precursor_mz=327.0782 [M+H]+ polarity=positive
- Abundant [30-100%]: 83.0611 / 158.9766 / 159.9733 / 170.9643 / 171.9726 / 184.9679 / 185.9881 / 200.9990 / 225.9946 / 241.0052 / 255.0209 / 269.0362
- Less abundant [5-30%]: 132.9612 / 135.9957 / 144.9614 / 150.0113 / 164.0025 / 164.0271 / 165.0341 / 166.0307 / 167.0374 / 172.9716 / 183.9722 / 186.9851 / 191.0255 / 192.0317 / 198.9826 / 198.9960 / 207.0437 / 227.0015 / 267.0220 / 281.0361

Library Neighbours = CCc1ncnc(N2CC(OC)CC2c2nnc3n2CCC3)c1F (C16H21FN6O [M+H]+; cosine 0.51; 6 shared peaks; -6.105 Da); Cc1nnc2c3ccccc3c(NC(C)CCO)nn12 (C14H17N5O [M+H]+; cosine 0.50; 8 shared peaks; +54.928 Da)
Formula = C14H16Cl2N4O
Fragments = 281.0361 C12H11Cl2N4+; 269.0362 C11H11Cl2N4+; 267.0220 C11H9Cl2N4+; 255.0209 C10H9Cl2N4+; 241.0052 C9H7Cl2N4+; 225.9946 C9H6Cl2N3+; 207.0437 C9H8ClN4+; 144.9614 C6H3Cl2+
Name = 4-[5-(2,4-dichlorophenyl)-4-methyl-4H-1,2,4-triazol-3-yl]-1,4-oxazepane
Smiles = Cn1c(-c2ccc(Cl)cc2Cl)nnc1N1CCCOCC1
Instrument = Bruker timsTOF Pro 2
Collision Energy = 60 eV
Ccs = 171.7
